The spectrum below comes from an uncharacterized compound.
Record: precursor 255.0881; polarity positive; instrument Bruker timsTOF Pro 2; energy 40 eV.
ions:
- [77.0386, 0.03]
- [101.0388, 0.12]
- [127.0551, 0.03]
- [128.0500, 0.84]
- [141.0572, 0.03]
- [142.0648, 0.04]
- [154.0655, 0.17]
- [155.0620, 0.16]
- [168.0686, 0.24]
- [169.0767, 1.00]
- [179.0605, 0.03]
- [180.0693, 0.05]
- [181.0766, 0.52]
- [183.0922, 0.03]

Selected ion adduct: [M+H]+. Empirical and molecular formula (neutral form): C13H10N4O2. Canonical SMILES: c1(-n2nnc(C(=O)O)c2C)cccc2cccnc12.
